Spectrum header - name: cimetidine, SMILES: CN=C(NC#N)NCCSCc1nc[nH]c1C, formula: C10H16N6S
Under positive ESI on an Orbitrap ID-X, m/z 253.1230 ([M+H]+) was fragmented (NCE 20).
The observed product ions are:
(95.0603 46)(C5H7N2+)  (99.0665 3)(C3H7N4+)  (103.0324 2)  (117.0480 64)(C4H9N2S+)  (159.0698 100)(C5H11N4S+)  (172.0904 4)(C7H14N3S+)  (211.1012 4)(C9H15N4S+)  (253.1229 13)(C10H17N6S+)
